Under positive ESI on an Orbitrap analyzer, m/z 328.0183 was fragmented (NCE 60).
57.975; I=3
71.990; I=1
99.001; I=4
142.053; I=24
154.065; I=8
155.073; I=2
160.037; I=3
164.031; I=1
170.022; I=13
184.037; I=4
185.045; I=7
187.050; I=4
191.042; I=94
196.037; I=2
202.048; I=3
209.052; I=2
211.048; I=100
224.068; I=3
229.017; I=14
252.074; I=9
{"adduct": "[M+H]+", "neutral_mass": "327.0112", "candidate_formulas": "C13H8F3N3S2 (-0.5 ppm), C15H6FN3O3S (-1.1 ppm), C10H13Cl2FN3O2P (+1.2 ppm), C8H17ClF2NO2PS2 (+4.7 ppm); 47 CHNOPSFCl formulas within 5 ppm", "formula": "C13H8F3N3S2", "fragments": "229.017 C10H6F3NS+, 99.001 C3H3N2S+", "smiles": "Cc1nnc(Sc2ccnc3cc(C(F)(F)F)ccc23)s1"}
